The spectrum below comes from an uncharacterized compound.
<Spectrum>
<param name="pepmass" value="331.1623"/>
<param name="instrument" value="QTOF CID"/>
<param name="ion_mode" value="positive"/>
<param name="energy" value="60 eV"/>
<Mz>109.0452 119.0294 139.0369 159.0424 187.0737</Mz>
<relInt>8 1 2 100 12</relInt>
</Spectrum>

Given [M+H]+, one obtains M = 331.1623 - 1.0073 = 330.1550 Da.
Formula: C16H21F3N2O2, -1.5 ppm, RDBE 6 (one of 42 candidates at 10 ppm).
Identify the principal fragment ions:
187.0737 C10H10F3+, loss of C6H12N2O2
109.0452 C7H6F+, loss of C9H16F2N2O2
Structural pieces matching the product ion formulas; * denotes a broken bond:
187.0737 *C(C)(C)c1cccc(C(F)(F)F)c1
Assigned: N-[1-(dimethylcarbamoyl)ethyl]-2-methyl-2-[3-(trifluoromethyl)phenyl]propanamide / C16H21F3N2O2 / CC(NC(=O)C(C)(C)c1cccc(C(F)(F)F)c1)C(=O)N(C)C
